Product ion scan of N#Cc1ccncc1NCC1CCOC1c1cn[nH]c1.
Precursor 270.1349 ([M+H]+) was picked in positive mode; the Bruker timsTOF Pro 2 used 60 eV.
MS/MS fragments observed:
m/z	Rel. Int.	ion
76.0186	6	C5H2N+
77.0264	4	C5H3N+
77.0384	4
78.0342	52	C5H4N+
80.0500	11	C5H6N+
81.0449	14	C4H5N2+
92.0374	18	C5H4N2+
93.0447	4	C5H5N2+
94.0653	7
95.0243	5	C4H3N2O+
103.0297	11	C6H3N2+
104.0372	32	C6H4N2+
105.0452	88	C6H5N2+
107.0610	22	C6H7N2+
119.0481	3
132.0563	100	C7H6N3+
Ion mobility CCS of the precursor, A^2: 165.6
